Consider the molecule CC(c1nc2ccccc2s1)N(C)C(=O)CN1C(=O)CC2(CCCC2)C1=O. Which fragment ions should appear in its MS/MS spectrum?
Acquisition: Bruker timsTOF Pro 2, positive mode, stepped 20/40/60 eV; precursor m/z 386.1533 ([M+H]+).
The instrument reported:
109.0113  147; 136.0220  23; 162.0378  999; 166.0870  56; 194.0820  23; 225.1240  74; 386.1535  288
Collision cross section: 186.8
